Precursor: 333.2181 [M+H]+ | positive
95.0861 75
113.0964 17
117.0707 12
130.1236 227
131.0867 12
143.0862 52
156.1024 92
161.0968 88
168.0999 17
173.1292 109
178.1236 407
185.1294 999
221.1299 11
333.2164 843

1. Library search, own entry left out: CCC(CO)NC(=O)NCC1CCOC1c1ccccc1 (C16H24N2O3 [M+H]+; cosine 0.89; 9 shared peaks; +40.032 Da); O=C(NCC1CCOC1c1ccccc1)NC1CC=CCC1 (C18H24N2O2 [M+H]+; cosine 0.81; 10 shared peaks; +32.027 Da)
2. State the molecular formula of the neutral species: C19H28N2O3
3. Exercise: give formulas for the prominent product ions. 185.1294 C9H17N2O2+; 178.1236 C11H16NO+; 173.1292 C8H17N2O2+; 156.1024 C8H14NO2+; 130.1236 C7H16NO+
4. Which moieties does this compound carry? alcohol; urea; benzene ring
5. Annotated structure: O=C(NCC1CCOC1c1ccccc1)NC1CCCCC1CO
6. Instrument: Bruker timsTOF Pro 2
7. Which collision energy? 20 eV
8. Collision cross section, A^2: 183.7
